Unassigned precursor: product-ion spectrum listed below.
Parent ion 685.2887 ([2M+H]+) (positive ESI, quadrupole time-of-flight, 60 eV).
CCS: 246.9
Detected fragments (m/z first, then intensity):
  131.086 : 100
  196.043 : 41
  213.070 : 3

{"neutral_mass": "342.1402", "precursor_ion": "C38H45N4O4S2+", "fragments": "196.043 C9H10NO2S+; 131.086 C10H11+", "formula": "C19H22N2O2S", "rdbe": "10", "groups": "urea, benzene ring", "smiles": "CS(=O)c1ccc(CNC(=O)NCc2ccc3c(c2)CCC3)cc1"}
